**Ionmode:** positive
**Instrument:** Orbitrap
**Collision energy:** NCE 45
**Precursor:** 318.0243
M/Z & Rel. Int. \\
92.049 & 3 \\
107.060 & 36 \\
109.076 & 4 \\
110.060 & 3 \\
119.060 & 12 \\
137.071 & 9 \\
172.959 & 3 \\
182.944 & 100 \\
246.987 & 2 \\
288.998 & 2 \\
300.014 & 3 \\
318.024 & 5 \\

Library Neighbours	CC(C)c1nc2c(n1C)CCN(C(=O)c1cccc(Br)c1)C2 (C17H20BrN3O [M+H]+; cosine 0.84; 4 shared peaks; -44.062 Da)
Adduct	[M+H]+
Formula	C14H12BrN3O
Fragments	182.944 C7H4BrO+; 119.060 C7H7N2+; 109.076 C6H9N2+; 107.060 C6H7N2+; 92.049 C6H6N+
Smiles	O=C(c1cccc(Br)c1)N1CCc2ncncc2C1
